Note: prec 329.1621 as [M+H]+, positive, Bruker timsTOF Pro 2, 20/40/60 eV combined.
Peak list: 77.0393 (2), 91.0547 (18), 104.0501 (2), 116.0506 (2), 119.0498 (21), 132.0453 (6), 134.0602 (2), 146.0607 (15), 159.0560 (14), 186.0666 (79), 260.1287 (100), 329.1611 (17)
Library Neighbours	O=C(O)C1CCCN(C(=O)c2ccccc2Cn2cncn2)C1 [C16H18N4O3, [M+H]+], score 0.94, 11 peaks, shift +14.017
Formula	C17H20N4O3
Diagnostic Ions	91.0547 = benzyl/tropylium; 77.0393 = phenyl
Smiles	CC1(C(=O)O)CCCN(C(=O)c2ccccc2Cn2cncn2)C1
